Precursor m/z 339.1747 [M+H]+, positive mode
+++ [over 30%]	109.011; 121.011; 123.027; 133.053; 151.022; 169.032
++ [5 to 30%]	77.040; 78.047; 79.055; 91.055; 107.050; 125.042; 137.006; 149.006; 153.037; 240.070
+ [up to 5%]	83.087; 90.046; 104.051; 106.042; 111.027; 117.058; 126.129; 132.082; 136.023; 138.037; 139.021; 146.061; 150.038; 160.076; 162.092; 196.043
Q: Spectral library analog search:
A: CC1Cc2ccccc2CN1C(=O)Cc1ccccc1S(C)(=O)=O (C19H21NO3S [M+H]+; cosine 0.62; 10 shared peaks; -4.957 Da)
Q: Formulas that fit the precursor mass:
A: C12H21F3N6O2 (-1.1 ppm), C7H22ClF3N10 (+1.4 ppm), C17H26N2O3S (+3.0 ppm), C17H29ClF2S (+8.2 ppm); 42 CHNOPSFCl formulas within 10 ppm
Q: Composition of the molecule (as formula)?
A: C17H26N2O3S
Q: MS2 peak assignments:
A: 169.032 C8H9O2S+, 151.022 C8H7OS+, 149.006 C8H5OS+, 133.053 C8H7NO+, 125.042 C7H9S+, 123.027 C7H7S+, 121.011 C7H5S+, 109.011 C6H5S+
Q: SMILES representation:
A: C(CNC(=O)Cc1ccccc1S(C)(=O)=O)N1CCCC1(C)C
Q: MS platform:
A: Bruker timsTOF Pro 2
Q: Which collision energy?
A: 60 eV
